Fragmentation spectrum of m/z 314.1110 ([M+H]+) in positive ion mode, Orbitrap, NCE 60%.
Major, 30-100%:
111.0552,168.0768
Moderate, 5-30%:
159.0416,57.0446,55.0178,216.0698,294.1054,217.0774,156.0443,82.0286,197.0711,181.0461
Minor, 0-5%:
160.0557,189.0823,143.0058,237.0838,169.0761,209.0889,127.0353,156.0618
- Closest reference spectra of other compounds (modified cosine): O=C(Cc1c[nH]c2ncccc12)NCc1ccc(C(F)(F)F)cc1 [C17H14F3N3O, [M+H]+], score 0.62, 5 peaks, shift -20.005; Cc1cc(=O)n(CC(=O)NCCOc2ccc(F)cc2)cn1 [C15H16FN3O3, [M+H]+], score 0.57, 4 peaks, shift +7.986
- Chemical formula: C14H14F3N3O2
- Elemental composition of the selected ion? C14H15F3N3O2+
- Fragment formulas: 294.1054 C14H14F2N3O2+; 168.0768 C7H10N3O2+; 159.0416 C8H6F3+; 127.0353 C7H5F2+; 111.0552 C5H7N2O+
- Annotated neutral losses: FH (hydrogen fluoride) to 294.1054
- Output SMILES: Cn1c(NCc2cccc(C(F)(F)F)c2)cc(=O)n(C)c1=O
